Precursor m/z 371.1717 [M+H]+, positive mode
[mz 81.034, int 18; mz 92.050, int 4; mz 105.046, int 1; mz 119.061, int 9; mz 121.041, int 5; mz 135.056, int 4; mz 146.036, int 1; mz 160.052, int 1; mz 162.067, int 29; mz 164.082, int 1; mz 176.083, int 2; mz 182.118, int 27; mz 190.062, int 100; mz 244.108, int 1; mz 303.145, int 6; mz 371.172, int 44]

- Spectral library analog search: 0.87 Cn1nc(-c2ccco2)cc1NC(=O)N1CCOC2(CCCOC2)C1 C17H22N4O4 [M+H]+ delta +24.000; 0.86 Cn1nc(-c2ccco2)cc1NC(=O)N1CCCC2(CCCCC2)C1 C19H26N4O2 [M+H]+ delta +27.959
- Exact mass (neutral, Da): 370.1641
- Possible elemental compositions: C10H24FN8O4P (+0.6 ppm), C19H22N4O4 (+0.9 ppm), C16H31FO4S2 (-1.0 ppm), C14H28F2N4OS2 (-7.7 ppm); 77 CHNOPSFCl formulas within 10 ppm
- So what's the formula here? C19H22N4O4
- State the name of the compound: 3-[3-(furan-2-yl)-1-methyl-1H-pyrazol-5-yl]-1-[(furan-2-yl)methyl]-1-[(oxolan-2-yl)methyl]urea
- Elucidated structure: C1(CN(Cc2ccco2)C(=O)Nc2cc(-c3ccco3)nn2C)CCCO1
- Instrument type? Bruker timsTOF Pro 2
- CE: 20/40/60 eV combined
- CCS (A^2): 190.0
